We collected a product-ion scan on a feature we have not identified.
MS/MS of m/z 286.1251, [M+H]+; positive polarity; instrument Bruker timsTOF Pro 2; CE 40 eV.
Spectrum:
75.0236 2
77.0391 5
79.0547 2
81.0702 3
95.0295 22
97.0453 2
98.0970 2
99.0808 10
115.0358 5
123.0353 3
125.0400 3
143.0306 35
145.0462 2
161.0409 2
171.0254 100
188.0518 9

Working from [M+H]+: M = 286.1251 - 1.0073 = 285.1178 Da.
25 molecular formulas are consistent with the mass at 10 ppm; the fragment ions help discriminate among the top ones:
C14H17F2NO3 +0.6 ppm, 99%
C10H16FN7S +2.2 ppm, 80%
C9H15N7O4 -2.6 ppm, 85%
C17H16FNO2 +4.6 ppm, 96%
Tie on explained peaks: C14H17F2NO3 vs C17H16FNO2. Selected C14H17F2NO3 at +0.6 ppm, RDBE 6.
Fragment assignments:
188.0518 C8H8F2NO2+, loss of C6H10O
171.0254 C8H5F2O2+, loss of C6H13NO
143.0306 C7H5F2O+, loss of C7H13NO2
99.0808 C6H11O+, loss of C8H7F2NO2
95.0295 C6H4F+, loss of C8H14FNO3
Observed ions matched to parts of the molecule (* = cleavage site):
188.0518 *NC(=O)c1cccc(OC(F)F)c1
171.0254 *C(=O)c1cccc(OC(F)F)c1
143.0306 *c1cccc(OC(F)F)c1
99.0808 *C1(C)CCOC1C
The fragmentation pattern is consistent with C(F)(F)Oc1cccc(C(=O)NC2(C)CCOC2C)c1, formula C14H17F2NO3.
Some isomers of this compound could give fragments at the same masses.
